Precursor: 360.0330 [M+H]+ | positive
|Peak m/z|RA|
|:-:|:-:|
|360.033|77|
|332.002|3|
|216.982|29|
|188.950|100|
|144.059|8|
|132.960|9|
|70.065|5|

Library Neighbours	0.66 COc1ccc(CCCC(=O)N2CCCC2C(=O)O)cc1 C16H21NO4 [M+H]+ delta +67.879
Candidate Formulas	C11H11FN5O4PS (+1.1 ppm), C14H15Cl2N3O2S (-1.3 ppm), C9H15Cl2F4N3OS (+2.3 ppm); 68 CHNOPSFCl formulas within 5 ppm
Formula	C14H15Cl2N3O2S
Precursor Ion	C14H16Cl2N3O2S+
Smiles	CCOc1c(Cl)cc(C(=O)Nc2nnc(C(C)C)s2)cc1Cl
Instrument	Orbitrap ID-X
Collision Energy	merged NCE 20/45/60
